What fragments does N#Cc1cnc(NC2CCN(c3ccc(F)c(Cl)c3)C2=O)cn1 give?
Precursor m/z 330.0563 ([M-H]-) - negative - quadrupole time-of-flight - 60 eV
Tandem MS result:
mz,intensity
145.0520,11
143.0362,4
119.0378,10
118.0416,100
92.0258,3
CCS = 177.0
